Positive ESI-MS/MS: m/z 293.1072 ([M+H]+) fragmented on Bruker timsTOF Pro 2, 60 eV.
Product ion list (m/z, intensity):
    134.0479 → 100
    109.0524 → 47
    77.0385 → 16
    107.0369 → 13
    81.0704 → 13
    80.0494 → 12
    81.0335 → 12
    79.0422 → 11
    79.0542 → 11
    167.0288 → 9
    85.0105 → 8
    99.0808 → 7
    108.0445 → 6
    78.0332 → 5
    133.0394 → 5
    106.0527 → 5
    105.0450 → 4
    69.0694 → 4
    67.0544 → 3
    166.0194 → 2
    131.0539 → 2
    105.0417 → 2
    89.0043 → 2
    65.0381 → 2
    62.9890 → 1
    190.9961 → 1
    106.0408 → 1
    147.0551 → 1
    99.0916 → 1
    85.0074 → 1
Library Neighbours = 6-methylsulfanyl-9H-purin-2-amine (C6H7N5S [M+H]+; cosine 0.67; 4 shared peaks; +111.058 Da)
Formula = C13H16N4O2S
Precursor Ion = C13H17N4O2S+
Diagnostic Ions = 77.0385 = phenyl
Name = 4-(5-{[(oxan-4-yl)methyl]sulfanyl}-1H-1,2,3,4-tetrazol-1-yl)phenol
Smiles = Oc1ccc(-n2nnnc2SCC2CCOCC2)cc1
